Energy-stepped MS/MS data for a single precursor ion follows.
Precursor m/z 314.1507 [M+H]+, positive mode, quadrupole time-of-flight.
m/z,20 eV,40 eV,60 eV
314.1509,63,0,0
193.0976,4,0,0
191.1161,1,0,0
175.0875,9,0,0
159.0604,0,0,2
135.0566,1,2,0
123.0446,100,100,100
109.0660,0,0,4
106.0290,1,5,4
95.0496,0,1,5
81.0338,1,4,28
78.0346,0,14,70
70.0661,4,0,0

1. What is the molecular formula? C17H19N3O3
2. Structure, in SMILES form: Cc1cc(C(=O)NC2CCN(C(=O)c3ccccn3)C2)c(C)o1
